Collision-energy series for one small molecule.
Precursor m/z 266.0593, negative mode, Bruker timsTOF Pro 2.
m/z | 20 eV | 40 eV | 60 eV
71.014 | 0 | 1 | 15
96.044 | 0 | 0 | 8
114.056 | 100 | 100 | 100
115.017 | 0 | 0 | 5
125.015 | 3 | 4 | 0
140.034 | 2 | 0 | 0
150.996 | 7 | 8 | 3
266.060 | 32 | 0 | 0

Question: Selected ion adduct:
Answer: [M-H]-
Question: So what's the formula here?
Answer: C13H14ClNO3
Question: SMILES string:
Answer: O=C(Cc1cccc(Cl)c1)NC1CC(C(=O)O)C1
